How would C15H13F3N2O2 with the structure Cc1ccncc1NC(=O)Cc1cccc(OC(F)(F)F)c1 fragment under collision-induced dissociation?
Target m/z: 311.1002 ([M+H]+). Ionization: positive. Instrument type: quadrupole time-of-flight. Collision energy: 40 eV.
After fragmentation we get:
82.0652 59
92.0497 47
107.0607 22
108.0685 77
109.0764 999
110.0603 105
135.0560 311
175.0374 88
183.0685 32
198.0934 22
311.1003 153
CCS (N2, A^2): 167.1
